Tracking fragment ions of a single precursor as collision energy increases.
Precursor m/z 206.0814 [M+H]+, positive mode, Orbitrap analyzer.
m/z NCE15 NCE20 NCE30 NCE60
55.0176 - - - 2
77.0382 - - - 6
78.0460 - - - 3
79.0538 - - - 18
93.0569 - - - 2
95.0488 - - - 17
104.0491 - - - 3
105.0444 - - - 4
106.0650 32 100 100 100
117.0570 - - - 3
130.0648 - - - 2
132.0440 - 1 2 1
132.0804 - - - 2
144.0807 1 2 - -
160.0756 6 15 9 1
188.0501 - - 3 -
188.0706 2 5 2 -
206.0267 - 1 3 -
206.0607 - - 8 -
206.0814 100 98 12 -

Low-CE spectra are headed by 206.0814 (C11H12NO3+); high-CE spectra are headed by 106.0650 (C7H8N+).
fragments	160.0756 C10H10NO+; 106.0650 C7H8N+; 79.0538 C6H7+
formula	C11H11NO3
smiles	O=C(O)C1CC(=O)N(c2ccccc2)C1
